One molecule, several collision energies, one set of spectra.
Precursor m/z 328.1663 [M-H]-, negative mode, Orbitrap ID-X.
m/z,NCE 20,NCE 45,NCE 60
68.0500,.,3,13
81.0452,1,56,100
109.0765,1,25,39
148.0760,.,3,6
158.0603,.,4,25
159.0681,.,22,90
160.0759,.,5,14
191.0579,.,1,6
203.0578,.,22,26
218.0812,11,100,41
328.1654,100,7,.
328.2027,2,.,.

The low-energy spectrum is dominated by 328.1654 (C18H22N3O3-), the high-energy spectrum by 81.0452 (C4H5N2-).
Q: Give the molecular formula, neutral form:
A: C18H23N3O3
Q: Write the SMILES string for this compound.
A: CC1=C(C(=O)OC)C(c2cn(CC)nc2C)C2=C(CCCC2=O)N1
Q: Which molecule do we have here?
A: methyl 4-(1-ethyl-3-methyl-1H-pyrazol-4-yl)-2-methyl-5-oxo-1,4,5,6,7,8-hexahydro-3-quinolinecarboxylate
